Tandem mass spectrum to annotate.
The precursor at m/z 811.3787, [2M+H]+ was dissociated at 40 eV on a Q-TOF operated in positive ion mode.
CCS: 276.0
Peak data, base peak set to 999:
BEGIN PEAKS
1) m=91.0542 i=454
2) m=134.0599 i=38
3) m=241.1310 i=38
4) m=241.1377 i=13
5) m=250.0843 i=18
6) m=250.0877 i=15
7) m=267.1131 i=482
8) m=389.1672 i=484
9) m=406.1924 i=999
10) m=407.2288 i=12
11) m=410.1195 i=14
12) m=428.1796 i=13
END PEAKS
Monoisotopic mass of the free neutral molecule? 405.1853
Identify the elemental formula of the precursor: C48H49F2N6O4+
What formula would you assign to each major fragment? 406.1924 C24H25FN3O2+, 267.1131 C16H15N2O2+, 134.0599 C8H8NO+, 91.0542 C7H7+
Ion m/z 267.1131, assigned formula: C16H15N2O2+
Any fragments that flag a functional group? 91.0542 = benzyl/tropylium
Which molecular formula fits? C24H24FN3O2
What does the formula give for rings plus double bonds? 14
Functional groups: amide; urea; benzene ring; aryl fluoride
Structure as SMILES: NC(=O)c1cccc(CN(Cc2ccccc2)C(=O)NCCc2ccc(F)cc2)c1
